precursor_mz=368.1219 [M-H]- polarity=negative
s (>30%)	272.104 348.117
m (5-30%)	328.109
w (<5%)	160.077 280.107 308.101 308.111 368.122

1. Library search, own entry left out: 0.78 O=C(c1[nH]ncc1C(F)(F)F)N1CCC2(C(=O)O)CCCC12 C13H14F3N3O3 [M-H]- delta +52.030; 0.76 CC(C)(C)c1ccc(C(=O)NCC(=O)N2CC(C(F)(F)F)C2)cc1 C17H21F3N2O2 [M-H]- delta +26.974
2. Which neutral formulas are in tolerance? C11H20FN5O8 (-1.1 ppm), C17H18F3N3O3 (-2.3 ppm), C14H20ClN7O3 (-6.6 ppm), C10H21ClFN9OS (+8.0 ppm); 94 CHNOPSFCl formulas within 10 ppm
3. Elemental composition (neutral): C17H18F3N3O3
4. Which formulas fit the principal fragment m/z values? 348.117 C17H16F2N3O3-, 328.109 C17H15FN3O3-, 272.104 C14H14N3O3-
5. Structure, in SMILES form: O=C(c1cnn(CCC(F)(F)F)c1)N1CCOC(c2cccc(O)c2)C1
6. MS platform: Bruker timsTOF Pro 2
7. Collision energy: 20 eV
8. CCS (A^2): 189.2
